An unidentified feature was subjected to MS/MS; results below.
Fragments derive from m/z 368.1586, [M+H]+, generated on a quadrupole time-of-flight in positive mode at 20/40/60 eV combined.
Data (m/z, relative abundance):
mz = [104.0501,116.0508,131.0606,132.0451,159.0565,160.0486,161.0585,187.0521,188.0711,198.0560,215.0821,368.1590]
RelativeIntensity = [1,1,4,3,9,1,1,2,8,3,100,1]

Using [M+H]+, the arithmetic 368.1586 - 1.0073 gives 367.1513 Da for M.
Accurate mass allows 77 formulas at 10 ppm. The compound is C18H20F3N3O2 (+1.5 ppm, 9 rings plus double bonds).
Consistent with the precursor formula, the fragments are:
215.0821 C12H11N2O2+, loss of C6H10F3N
131.0606 C8H7N2+, loss of C10H14F3NO2
Parts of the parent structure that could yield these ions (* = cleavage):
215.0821 *Cc1c[nH]nc1-c1ccc2c(c1)OCCO2
Formula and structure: C18H20F3N3O2; FC(F)(F)C1CCCN(Cc2c[nH]nc2-c2ccc3c(c2)OCCO3)C1
Configuration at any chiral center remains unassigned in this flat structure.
